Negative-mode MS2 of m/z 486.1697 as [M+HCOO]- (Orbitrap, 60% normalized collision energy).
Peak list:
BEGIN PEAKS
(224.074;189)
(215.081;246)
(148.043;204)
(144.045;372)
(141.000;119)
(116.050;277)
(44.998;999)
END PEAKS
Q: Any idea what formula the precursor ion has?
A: C24H28N3O6S-
Q: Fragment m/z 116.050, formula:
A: C8H6N-
Q: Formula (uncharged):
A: C23H27N3O4S
Q: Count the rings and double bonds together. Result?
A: 12
Q: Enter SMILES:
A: CCNC(=O)C1Cc2ccccc2N1C(=O)c1ccc(S(=O)(=O)N2CCCCC2)cc1
